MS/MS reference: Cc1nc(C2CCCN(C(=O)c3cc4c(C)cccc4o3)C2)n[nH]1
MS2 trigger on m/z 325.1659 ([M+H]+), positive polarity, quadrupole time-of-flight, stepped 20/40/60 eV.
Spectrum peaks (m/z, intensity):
# S, >30%
103.0549 [C8H7+]	159.0447 [C10H7O2+]	193.1091 [C9H13N4O+]	325.1671 [C18H21N4O2+]
# M, 5-30%
77.0393 [C6H5+]	148.0875 [C8H10N3+]	150.1035 [C8H12N3+]
# W, <5%
122.0719 [C6H8N3+]	136.0877 [C7H10N3+]	176.0826 [C9H10N3O+]
